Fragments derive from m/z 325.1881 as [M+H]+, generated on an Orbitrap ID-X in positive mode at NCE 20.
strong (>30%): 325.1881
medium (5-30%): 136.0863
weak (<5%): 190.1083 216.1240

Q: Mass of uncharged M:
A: 324.1811
Q: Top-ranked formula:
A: C16H20N8
Q: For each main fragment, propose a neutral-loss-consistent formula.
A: 190.1083 C9H12N5+; 136.0863 C7H10N3+
Q: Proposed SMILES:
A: CCn1cnc2c(N3CCN(c4ccnc(C)n4)CC3)ncnc21
